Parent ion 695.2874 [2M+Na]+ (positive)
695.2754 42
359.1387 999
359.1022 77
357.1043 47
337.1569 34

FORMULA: C17H21FN2O4
INSTRUMENT: Bruker timsTOF Pro 2
COLLISION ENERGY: 20 eV
CCS: 249.8
